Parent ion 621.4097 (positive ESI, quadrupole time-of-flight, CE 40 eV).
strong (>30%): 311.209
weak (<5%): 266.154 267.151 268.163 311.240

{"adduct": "[2M+H]+", "formula": "C15H26N4O3", "fragments": "311.209 C15H27N4O3+"}
